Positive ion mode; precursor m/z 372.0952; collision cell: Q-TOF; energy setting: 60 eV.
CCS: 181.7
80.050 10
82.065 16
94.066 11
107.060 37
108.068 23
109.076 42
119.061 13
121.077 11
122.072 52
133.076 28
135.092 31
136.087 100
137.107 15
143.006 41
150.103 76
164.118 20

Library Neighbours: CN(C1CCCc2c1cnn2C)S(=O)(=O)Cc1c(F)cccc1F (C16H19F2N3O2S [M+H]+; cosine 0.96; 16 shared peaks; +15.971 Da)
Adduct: [M+H]+
Neutral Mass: 371.0871
Formula: C16H19ClFN3O2S
Precursor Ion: C16H20ClFN3O2S+
Smiles: CN(C1CCCc2c1cnn2C)S(=O)(=O)Cc1cc(Cl)ccc1F
